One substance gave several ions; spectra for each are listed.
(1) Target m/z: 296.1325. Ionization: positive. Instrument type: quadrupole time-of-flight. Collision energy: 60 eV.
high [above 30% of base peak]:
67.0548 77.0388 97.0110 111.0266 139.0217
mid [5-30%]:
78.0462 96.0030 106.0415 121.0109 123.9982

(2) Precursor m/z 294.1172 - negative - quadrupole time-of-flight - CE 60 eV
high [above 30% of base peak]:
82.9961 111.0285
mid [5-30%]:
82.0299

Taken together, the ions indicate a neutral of 295.1252 from 296.1325 as [M+H]+, 295.1245 from 294.1172 as [M-H]-.
{"formula": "C15H21NO3S", "fragments": "from the [M+H]+ precursor, 139.0217 C7H7OS+, 111.0266 C6H7S+, 97.0110 C5H5S+, 77.0388 C6H5+, 67.0548 C5H7+", "smiles": "CCc1ccsc1C(=O)N1CCCC(CCC(=O)O)C1"}
